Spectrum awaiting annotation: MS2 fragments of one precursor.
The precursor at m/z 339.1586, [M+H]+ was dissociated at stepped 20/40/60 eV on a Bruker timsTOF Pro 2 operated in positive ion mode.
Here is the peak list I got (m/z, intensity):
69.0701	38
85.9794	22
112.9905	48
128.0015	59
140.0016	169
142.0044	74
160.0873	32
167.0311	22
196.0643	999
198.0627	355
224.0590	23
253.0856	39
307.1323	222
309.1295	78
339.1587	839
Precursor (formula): C16H24ClN4O2+. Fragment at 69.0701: C5H9+. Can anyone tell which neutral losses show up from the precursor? CH4O (methanol) to 307.1323. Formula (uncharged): C16H23ClN4O2. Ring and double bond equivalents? 7. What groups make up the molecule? amide, methoxy, aniline nitrogen, piperidine, pyrimidine, aryl chloride. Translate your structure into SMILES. COC1CCN(C(=O)c2nc(N3CCCCC3)ncc2Cl)CC1.
